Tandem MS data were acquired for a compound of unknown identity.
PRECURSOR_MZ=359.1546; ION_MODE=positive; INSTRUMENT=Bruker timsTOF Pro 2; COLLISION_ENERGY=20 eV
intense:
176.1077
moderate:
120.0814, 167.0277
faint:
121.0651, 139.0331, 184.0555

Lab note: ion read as [M+H]+, so M = 359.1546 - 1.0073 = 358.1473 Da.
The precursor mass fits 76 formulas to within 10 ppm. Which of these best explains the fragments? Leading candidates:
C11H22N10S2 +0.8 ppm, 100%
C18H22N4O2S +2.7 ppm, 100%
C10H18F4N8O2 -4.4 ppm, 100%
C13H23ClN8S +5.1 ppm, 100%
C20H20F2N2O2 -5.5 ppm, 100%
Tie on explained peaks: C18H22N4O2S vs C11H22N10S2. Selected C18H22N4O2S at +2.7 ppm, RDBE 10.
Reading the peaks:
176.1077 C11H14NO+, loss of C7H9N3OS
167.0277 C7H7N2OS+, loss of C11H16N2O
120.0814 C8H10N+, loss of C10H13N3O2S
Cleaved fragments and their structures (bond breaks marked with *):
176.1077 *C(C)c1ccc(NC(=O)CC)cc1
167.0277 *C(=O)C(C)Sc1ncccn1
Formula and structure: C18H22N4O2S; C(=O)(CC)Nc1ccc(C(C)NC(=O)C(C)Sc2ncccn2)cc1
Stereochemistry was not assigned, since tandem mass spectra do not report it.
